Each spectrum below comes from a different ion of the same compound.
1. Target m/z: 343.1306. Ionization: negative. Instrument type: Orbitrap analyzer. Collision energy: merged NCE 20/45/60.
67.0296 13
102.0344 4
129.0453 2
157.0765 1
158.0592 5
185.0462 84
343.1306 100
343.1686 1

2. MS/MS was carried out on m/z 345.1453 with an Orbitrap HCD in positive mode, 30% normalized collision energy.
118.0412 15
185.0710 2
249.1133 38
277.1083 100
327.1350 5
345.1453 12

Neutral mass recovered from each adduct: 344.1379 from 343.1306 as [M-H]-; 344.1380 from 345.1453 as [M+H]+.
Chemical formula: C19H16N6O. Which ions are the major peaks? from the [M+H]+ precursor, 327.1350 C19H15N6+, 277.1083 C16H13N4O+, 249.1133 C15H13N4+, 118.0412 C8H6O+. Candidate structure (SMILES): O=C(Nc1cc(-c2ccncc2)[nH]n1)c1ccc(Cn2cccn2)cc1.
